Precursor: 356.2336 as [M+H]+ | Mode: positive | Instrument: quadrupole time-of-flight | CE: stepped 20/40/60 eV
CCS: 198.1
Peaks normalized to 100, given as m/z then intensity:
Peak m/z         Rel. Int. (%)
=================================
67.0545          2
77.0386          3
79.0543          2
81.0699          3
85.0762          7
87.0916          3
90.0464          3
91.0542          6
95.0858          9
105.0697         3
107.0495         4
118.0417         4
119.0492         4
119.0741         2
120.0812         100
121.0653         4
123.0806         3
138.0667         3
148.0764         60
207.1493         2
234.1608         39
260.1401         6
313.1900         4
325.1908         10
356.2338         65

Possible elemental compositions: C12H31FN7O2P (+0.7 ppm), C21H29N3O2 (+1.0 ppm), C15H31F2N3O4 (-5.5 ppm); 30 CHNOPSFCl formulas within 10 ppm. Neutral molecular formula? C21H29N3O2. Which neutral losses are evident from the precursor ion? CH5N (methylamine) to 325.1908. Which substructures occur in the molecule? amide; tertiary amine; benzene ring; piperazine. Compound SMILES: CNC(=O)c1ccc(CN2CCN(C(=O)CC3CCC4CC34)CC2)cc1.
